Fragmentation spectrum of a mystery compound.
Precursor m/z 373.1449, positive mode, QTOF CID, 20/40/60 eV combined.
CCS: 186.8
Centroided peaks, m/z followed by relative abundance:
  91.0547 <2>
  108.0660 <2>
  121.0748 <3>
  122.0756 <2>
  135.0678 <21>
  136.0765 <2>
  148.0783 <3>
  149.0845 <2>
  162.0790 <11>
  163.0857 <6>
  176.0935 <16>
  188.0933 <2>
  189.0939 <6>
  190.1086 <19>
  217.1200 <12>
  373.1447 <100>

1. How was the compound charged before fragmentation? [M+H]+
2. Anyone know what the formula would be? C17H20N6O2S
3. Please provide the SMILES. Cc1cccc(S(=O)(=O)N2CCN(c3ccc4nnc(C)n4n3)CC2)c1
